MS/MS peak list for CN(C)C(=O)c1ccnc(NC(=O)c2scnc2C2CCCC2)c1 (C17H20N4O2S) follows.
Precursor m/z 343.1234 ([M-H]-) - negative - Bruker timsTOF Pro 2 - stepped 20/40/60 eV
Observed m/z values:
DOMINANT [over 30%]	343.124 / 152.054 / 125.043
INTERMEDIATE [5 to 30%]	96.004
CCS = 189.4
